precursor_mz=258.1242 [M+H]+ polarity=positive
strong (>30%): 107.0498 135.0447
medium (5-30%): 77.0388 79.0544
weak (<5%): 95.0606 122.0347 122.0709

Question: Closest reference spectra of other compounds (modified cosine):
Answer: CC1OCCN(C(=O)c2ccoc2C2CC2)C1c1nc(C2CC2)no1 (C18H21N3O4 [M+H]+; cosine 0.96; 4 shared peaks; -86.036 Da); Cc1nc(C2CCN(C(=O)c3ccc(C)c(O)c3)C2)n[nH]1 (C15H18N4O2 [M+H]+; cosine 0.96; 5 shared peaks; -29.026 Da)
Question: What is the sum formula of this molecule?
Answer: C14H15N3O2
Question: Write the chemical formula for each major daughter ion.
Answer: 135.0447 C8H7O2+; 107.0498 C7H7O+; 77.0388 C6H5+
Question: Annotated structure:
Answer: Cc1ccc(C(=O)N2CCCc3n[nH]cc32)cc1O
Question: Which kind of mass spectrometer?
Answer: Bruker timsTOF Pro 2
Question: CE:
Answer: 40 eV
Question: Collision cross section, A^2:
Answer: 167.0
